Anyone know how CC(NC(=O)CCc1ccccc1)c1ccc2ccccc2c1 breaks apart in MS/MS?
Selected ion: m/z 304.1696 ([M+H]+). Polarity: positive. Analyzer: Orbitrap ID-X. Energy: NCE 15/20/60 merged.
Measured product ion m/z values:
91.0539/0.047 = C7H7+
105.0696/0.117 = C8H9+
129.0697/0.040 = C10H9+
133.0647/0.040 = C9H9O+
150.0912/0.250 = C9H12NO+
153.0698/0.161 = C12H9+
154.0776/0.066 = C12H10+
155.0854/1.000 = C12H11+
